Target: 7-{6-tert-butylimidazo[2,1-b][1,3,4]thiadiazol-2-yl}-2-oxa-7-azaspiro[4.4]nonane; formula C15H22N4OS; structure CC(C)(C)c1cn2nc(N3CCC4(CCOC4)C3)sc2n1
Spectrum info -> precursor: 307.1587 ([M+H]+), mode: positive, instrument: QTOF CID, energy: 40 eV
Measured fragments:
307.1590 999
251.0965 553
115.0329 333
155.0642 293
114.0379 82
140.0410 56
128.0532 46
99.0015 33
292.1352 31
153.1026 28
